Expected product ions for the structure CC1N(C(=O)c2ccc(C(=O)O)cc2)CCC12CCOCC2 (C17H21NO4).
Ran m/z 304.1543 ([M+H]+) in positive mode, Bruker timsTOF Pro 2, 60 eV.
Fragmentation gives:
75.024 | 25; 77.039 | 117; 79.055 | 49; 91.055 | 68; 93.034 | 115; 93.070 | 36; 95.086 | 21; 103.018 | 53; 105.034 | 35; 121.029 | 716; 139.040 | 39; 149.026 | 999
CCS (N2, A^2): 174.2
